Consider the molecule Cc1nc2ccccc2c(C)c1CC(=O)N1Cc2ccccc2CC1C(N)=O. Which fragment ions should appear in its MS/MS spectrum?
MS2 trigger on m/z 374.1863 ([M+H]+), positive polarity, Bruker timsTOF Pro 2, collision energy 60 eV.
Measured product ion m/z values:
198.0925	15	C13H12NO+
181.0893	6	C13H11N+
170.0971	100	C12H12N+
168.0814	6	C12H10N+
157.0892	6	C11H11N+
156.0816	6	C11H10N+
155.0734	7	C11H9N+
154.0659	7	C11H8N+
142.0665	7	C10H8N+
132.0818	9	C9H10N+
130.0665	11	C9H8N+
128.0631	5	C10H8+
